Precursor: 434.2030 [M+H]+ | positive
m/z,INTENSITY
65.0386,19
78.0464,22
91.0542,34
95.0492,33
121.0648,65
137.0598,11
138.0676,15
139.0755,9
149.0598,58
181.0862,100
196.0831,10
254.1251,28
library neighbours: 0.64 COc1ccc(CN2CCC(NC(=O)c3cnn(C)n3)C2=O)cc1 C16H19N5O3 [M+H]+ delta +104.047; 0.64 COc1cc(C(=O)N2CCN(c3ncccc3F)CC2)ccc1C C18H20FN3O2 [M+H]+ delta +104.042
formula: C20H27N5O6
fragments: 181.0862 C10H13O3+, 149.0598 C9H9O2+, 121.0648 C8H9O+
diagnostic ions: 91.0542 = benzyl/tropylium
groups: alcohol; methoxy; benzene ring; imidazole; pyrimidine
smiles: C(CO)(Nc1nc2c(c(=O)n(C)c(=O)n2C)n1CCOC)c1ccc(OC)c(OC)c1
name: Sdz mks 492
instrument: Orbitrap ID-X, MSn scans merged into one pseudo-MS2
collision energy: NCE 20/30/40/60 merged
